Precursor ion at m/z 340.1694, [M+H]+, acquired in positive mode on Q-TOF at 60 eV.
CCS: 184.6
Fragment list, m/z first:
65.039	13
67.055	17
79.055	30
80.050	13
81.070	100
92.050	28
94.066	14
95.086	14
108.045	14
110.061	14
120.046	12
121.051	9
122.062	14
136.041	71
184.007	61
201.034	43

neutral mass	339.1617
fragments	184.007 C7H6NO3S+; 110.061 C6H8NO+; 95.086 C7H11+; 94.066 C6H8N+; 92.050 C6H6N+; 81.070 C6H9+; 79.055 C6H7+; 67.055 C5H7+
formula	C16H25N3O3S
rdbe	6
smiles	Cc1[nH]c(C(=O)N2CCCC2C2CCCC2)c(C)c1S(N)(=O)=O
